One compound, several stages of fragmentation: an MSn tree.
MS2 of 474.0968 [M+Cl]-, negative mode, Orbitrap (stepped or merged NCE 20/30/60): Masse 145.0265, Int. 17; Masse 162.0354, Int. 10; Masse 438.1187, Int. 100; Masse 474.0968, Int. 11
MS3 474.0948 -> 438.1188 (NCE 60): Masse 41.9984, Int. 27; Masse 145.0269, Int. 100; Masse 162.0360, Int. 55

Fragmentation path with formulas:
C21H21Cl2F3N3O2- -(ClH)-> C21H20ClF3N3O2-
Question: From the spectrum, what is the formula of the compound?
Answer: C21H21ClF3N3O2
Question: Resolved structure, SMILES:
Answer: O=C(CNC(=O)c1cccc(C(F)(F)F)c1)NC1CCN(Cc2ccc(Cl)cc2)C1
Question: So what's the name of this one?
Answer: CCR2 antagonist 4
